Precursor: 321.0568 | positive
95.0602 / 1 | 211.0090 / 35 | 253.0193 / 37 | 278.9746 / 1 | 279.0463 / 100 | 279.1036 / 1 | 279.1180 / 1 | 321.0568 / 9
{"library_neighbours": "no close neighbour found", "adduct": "[M+H]+", "candidate_formulas": "C7H12F3N4O5P (-0.7 ppm), C14H13ClN4OS (-1.1 ppm), C19H9FO4 (+3.2 ppm), C19H12O3S (-3.7 ppm); 47 CHNOPSFCl formulas within 5 ppm", "formula": "C14H13ClN4OS", "fragments": "279.0463 C12H12ClN4S+, 253.0193 C11H10ClN2OS+, 211.0090 C9H8ClN2S+", "smiles": "CC(=O)N(CCn1cccn1)c1nc2c(Cl)cccc2s1", "instrument": "Orbitrap ID-X", "collision_energy": "20% (normalized)"}
